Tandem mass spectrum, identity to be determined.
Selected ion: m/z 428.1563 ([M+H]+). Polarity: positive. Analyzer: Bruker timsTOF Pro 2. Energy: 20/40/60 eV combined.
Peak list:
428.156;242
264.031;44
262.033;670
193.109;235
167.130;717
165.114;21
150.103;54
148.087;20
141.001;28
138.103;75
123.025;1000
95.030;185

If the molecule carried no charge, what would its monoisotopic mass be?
427.1478
Deduce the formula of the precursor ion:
C21H23FN5O2S+
Key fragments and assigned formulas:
262.033 C13H9FNO2S+; 193.109 C9H13N4O+; 123.025 C7H4FO+; 95.030 C6H4F+
Give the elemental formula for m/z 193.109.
C9H13N4O+
Seeing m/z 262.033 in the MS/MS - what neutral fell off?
C8H14N4
Deduce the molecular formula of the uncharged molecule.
C21H22FN5O2S
Index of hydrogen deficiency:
13
Substructure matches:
amide; benzene ring; piperidine; thiophene; aryl fluoride
Report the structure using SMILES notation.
Cc1nc(C2CCCN(C(=O)c3sc(NC(=O)c4cccc(F)c4)cc3C)C2)n[nH]1
